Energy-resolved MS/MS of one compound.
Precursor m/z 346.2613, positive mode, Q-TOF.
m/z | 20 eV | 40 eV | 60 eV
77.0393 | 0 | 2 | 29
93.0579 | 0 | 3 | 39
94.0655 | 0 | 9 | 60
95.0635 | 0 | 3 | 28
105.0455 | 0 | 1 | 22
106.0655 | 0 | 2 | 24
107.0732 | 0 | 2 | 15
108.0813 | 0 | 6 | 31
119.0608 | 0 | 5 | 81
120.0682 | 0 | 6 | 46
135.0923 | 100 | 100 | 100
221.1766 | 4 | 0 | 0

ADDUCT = [M+H]+
FRAGMENTS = 135.0923 C8H11N2+, 120.0682 C7H8N2+, 119.0608 C7H7N2+, 108.0813 C7H10N+, 107.0732 C7H9N+, 106.0655 C7H8N+, 105.0455 C6H5N2+, 94.0655 C6H8N+
FORMULA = C19H31N5O
SMILES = C(=O)(NC1CCCCC1)N1CCN(Cc2cnn(C)c2C2CC2)CC1
NAME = N-cyclohexyl-4-[(5-cyclopropyl-1-methyl-1H-pyrazol-4-yl)methyl]piperazine-1-carboxamide
